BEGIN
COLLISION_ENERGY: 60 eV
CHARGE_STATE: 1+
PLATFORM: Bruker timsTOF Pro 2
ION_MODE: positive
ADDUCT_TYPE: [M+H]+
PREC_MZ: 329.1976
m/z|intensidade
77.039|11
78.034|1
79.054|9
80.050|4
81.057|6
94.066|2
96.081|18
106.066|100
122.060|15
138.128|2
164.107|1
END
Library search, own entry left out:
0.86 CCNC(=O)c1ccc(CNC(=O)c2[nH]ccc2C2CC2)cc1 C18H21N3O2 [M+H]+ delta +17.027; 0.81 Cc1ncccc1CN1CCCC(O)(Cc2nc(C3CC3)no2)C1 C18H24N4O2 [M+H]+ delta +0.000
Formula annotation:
C18H24N4O2
Product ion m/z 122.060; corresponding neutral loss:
C11H17N3O
Which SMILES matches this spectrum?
Cc1cc(C(=O)NCc2ccc(NC(N)=O)cc2)c(C)n1C(C)C
